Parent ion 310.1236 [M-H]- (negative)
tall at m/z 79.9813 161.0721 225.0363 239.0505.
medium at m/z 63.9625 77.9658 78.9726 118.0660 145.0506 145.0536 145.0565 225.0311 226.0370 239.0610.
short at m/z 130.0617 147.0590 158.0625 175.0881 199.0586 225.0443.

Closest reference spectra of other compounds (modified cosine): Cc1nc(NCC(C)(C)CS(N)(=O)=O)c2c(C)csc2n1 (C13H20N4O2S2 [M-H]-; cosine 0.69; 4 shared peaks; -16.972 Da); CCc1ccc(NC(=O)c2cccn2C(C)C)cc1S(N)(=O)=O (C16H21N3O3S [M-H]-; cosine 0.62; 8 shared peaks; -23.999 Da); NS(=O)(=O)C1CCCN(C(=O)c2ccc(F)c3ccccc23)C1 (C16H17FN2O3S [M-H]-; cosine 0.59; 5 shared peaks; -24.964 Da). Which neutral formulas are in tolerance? C12H15F2N7O (+0.8 ppm), C14H21N3O3S (+1.7 ppm), C12H18FN7S (-6.3 ppm), C12H20F3N3OS (+9.5 ppm); 35 CHNOPSFCl formulas within 10 ppm. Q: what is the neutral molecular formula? C14H21N3O3S. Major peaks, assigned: 239.0505 C10H11N2O3S-; 79.9813 H2NO2S-; 77.9658 NO2S-. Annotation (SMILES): c1c(S(N)(=O)=O)cc(NC(=O)CN(C)C2CC2)c(C)c1C. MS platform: Bruker timsTOF Pro 2. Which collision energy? 60 eV. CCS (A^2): 178.5.
